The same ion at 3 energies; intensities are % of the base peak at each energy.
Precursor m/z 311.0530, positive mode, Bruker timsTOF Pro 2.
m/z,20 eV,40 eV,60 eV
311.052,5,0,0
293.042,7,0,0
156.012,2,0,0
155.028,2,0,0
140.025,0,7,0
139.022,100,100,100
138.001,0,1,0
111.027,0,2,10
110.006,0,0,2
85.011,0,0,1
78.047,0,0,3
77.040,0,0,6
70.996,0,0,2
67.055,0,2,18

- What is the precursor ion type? [M+H]+
- Major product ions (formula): 139.022 C7H7OS+, 111.027 C6H7S+
- From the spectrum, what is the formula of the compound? C13H14N2O3S2
- SMILES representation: Cc1cc(C(=O)NCc2nc(C(=O)O)c(C)s2)sc1C
